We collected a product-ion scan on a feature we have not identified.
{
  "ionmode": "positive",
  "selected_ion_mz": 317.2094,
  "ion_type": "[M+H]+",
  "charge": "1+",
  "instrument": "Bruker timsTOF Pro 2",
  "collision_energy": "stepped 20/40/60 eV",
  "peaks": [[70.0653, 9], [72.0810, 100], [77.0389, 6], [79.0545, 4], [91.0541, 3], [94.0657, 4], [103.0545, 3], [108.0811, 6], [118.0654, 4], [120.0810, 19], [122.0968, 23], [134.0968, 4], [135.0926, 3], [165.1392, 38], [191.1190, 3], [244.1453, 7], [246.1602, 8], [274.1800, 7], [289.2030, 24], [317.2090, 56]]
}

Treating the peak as [M+H]+ leaves a neutral of 317.2094 - 1.0073 = 316.2021 Da.
Only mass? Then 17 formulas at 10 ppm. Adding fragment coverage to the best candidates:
C13H25FN6O2 -0.6 ppm, 87%
C14H29N4O2P -2.2 ppm, 80%
C16H24N6O +3.0 ppm, 99%
C16H32N2S2 +4.5 ppm, 79%
best_formula=C16H24N6O ppm_error=+3.0 rdbe=8
With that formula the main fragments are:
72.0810 C4H10N+, loss of C12H15N5O
70.0653 C4H8N+, loss of C12H17N5O
Fragment-to-structure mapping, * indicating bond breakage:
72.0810 *CCN(C)C
70.0653 *CCN(C)C
Record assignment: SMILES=c1(C2CCc3nnn(CCN(C)C)c3C2)nc(C2(C)CC2)no1; formula=C16H24N6O
